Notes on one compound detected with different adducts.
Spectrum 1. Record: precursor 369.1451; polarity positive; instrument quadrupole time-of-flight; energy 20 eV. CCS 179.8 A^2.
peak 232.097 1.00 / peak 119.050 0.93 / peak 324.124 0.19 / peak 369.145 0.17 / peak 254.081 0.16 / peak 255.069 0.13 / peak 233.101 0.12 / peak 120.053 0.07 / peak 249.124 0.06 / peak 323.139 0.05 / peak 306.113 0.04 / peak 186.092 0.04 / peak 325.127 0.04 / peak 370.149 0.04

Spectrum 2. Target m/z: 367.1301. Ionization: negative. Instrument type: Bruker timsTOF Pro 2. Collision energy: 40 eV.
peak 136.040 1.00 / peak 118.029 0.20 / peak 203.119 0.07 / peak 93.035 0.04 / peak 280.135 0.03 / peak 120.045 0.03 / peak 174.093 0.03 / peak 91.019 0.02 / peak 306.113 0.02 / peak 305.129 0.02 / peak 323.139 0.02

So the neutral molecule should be 368.1378 from 369.1451 as [M+H]+; 368.1374 from 367.1301 as [M-H]-.
Formula	C20H20N2O5
Fragments	from the [M+H]+ precursor, 324.124 C19H18NO4+, 323.139 C19H19N2O3+, 254.081 C15H12NO3+, 232.097 C13H14NO3+, 119.050 C8H7O+
Smiles	NC(=O)c1ccccc1OCc1cccc(C(=O)N2CCCC2C(=O)O)c1
